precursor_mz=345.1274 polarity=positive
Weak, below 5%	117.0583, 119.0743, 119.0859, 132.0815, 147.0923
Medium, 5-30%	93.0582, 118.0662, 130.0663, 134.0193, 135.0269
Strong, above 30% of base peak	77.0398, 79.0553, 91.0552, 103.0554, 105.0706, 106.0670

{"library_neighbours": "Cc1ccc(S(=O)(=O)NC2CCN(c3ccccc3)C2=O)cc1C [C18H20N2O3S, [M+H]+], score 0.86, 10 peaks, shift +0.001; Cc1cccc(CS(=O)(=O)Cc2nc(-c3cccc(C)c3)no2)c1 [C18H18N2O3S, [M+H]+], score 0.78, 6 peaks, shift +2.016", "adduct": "[M+H]+", "neutral_mass": "344.1195", "formula": "C18H20N2O3S", "diagnostic_ions": "91.0552 = benzyl/tropylium, 77.0398 = phenyl", "smiles": "CCc1ccccc1S(=O)(=O)NC1CCN(c2ccccc2)C1=O", "instrument": "Bruker timsTOF Pro 2", "collision_energy": "60 eV", "ccs": "180.8"}
